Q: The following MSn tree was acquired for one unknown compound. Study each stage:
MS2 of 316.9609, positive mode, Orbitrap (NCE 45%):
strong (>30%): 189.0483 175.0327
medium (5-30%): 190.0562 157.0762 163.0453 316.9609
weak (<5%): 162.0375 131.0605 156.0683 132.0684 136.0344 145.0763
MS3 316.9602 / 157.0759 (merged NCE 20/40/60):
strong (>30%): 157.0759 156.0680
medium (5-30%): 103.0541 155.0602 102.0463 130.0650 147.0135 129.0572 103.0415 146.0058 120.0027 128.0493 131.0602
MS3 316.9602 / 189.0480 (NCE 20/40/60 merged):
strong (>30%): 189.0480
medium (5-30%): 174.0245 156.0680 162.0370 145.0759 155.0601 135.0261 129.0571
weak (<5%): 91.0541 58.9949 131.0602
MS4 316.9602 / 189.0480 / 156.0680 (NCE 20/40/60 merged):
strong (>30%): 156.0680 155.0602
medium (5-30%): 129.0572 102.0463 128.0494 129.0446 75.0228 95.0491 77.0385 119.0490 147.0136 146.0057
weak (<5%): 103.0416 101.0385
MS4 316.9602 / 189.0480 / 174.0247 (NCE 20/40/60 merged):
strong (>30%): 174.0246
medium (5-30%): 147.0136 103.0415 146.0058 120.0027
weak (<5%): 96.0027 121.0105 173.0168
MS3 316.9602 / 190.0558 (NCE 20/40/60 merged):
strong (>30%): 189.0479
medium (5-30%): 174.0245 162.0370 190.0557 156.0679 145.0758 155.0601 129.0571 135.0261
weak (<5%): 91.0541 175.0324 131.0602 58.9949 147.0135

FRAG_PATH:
C10H10IN2S+, minus HI gives C10H9N2S+, minus HS gives C10H8N2+
C10H10IN2S+, minus HI gives C10H9N2S+, minus CH3 gives C9H6N2S+
C10H10IN2S+, minus I gives C10H10N2S+
{"adduct": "[M+H]+", "formula": "C10H9IN2S", "smiles": "Cc1sc(C)c(-c2ccncn2)c1I", "name": "4-(4-iodo-2,5-dimethyl-3-thienyl)pyrimidine"}
